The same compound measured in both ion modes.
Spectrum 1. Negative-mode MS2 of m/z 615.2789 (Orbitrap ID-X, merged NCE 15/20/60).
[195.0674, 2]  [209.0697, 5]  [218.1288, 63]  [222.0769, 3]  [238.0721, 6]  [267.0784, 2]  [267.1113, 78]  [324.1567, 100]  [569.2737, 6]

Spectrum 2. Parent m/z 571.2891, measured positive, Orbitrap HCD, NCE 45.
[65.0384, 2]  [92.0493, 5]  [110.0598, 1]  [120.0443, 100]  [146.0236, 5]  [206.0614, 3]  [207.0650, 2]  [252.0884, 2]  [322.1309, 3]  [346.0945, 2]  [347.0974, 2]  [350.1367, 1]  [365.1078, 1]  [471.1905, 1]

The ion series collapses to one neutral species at 570.2807 from 615.2789 as [M+HCOO]-; 570.2818 from 571.2891 as [M+H]+.
FORMULA	C29H34N10O3
FRAGMENTS	from the [M+H]+ precursor, 146.0236 C8H4NO2+; 120.0443 C7H6NO+; 92.0493 C6H6N+
SMILES	CCn1nnc2c(N3CCOCC3)nc(-c3ccc(NC(=O)Nc4ccc(C(=O)N5CCN(C)CC5)cc4)cc3)nc21
